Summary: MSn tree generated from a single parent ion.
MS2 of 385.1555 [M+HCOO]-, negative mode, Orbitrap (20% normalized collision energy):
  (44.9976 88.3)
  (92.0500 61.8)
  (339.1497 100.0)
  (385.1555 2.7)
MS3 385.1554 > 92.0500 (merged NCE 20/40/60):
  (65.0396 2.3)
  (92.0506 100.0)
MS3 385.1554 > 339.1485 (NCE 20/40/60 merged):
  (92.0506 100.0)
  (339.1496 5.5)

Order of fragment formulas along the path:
C16H25N4O5S- -(C10H19N3O5S)-> C6H6N-
C16H25N4O5S- -(CH2O2)-> C15H23N4O3S-
formula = C15H24N4O3S
smiles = CN(C)S(=O)(=O)N1CCC(CNC(=O)Nc2ccccc2)CC1
